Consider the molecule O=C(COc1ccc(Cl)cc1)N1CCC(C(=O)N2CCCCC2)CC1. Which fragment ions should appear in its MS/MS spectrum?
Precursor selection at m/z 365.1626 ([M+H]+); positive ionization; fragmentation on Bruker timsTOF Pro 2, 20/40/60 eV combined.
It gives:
Ion m/z: 365.163,280.074,252.079,237.160,224.084,152.072,141.011,126.092,125.084,124.077,113.016,111.001,98.097,94.066,86.097,84.081
Abundance: 100,6,6,10,6,45,12,7,5,6,5,9,5,20,38,14
annotation: C19H26ClN2O3+,C14H15ClNO3+,C13H15ClNO2+,C13H21N2O2+,C12H15ClNO+,C8H10NO2+,C7H6ClO+,C7H12NO+,C7H11NO+,C7H10NO+,C6H6Cl+,C6H4Cl+,C6H12N+,C6H8N+,C5H12N+,C5H10N+
Collision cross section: 187.8
